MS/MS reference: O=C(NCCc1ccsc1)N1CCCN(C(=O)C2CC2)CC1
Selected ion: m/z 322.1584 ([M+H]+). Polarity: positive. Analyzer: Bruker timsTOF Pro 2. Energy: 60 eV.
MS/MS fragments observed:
69.034 7 C4H5O+
84.081 23 C5H10N+
99.056 5 C4H7N2O+
99.092 7 C5H11N2+
101.108 100 C5H13N2+
111.027 13 C6H7S+
126.091 9 C7H12NO+
127.087 33 C6H11N2O+
